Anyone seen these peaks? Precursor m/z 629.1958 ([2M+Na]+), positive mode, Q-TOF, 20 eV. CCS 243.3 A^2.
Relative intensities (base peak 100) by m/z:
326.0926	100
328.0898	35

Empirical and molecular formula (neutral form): C17H18ClNO2.
